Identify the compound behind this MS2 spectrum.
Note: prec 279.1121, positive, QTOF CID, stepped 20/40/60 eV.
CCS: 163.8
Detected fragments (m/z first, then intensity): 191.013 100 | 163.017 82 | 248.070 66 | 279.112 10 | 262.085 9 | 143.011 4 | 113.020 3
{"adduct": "[M+H]+", "neutral_mass": "278.1042", "precursor_ion": "C12H15F4N2O+", "fragments": "262.085 C12H12F4NO+; 248.070 C11H10F4NO+; 191.013 C8H3F4O+; 163.017 C7H3F4+; 143.011 C7H2F3+", "neutral_losses": "H3N (ammonia) to 262.085; CH5N (methylamine) to 248.070", "formula": "C12H14F4N2O", "rdbe": "5", "groups": "amide, primary amine, benzene ring, trifluoromethyl, aryl fluoride", "smiles": "CC(CN)N(C)C(=O)c1cc(F)cc(C(F)(F)F)c1"}
